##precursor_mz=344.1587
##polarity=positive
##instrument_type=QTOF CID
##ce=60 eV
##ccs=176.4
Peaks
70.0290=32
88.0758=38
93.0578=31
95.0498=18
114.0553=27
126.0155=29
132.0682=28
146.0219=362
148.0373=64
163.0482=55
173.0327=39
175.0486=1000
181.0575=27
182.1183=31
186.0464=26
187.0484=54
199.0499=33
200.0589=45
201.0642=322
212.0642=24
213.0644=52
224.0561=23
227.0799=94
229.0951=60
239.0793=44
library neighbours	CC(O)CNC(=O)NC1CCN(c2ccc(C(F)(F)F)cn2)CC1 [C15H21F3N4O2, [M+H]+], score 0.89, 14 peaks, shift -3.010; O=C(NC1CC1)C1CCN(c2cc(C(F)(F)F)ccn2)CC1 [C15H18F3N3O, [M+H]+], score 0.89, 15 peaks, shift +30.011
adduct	[M+H]+
neutral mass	343.1508
formula	C16H20F3N3O2
fragments	227.0799 C11H10F3N2+, 201.0642 C9H8F3N2+, 175.0486 C7H6F3N2+, 148.0373 C6H5F3N+, 146.0219 C6H3F3N+
groups	amide, pyridine, piperidine, morpholine, trifluoromethyl
smiles	O=C(C1CCN(c2cc(C(F)(F)F)ccn2)CC1)N1CCOCC1
